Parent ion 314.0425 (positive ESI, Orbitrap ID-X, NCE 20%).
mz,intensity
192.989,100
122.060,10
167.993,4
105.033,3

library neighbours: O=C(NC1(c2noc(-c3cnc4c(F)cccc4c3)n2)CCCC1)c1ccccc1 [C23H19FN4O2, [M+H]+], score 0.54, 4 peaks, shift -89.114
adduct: [M+H]+
candidate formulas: C8H8F4N5O2P (+0.2 ppm), C15H11N3OS2 (+2.8 ppm), C8H12ClF4NO5 (+3.9 ppm), C14H13ClFNO2S (+4.1 ppm); 41 CHNOPSFCl formulas within 5 ppm
formula: C15H11N3OS2
precursor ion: C15H12N3OS2+
diagnostic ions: 105.033 = benzoyl
smiles: O=C(NC(=S)Nc1nc2ccccc2s1)c1ccccc1
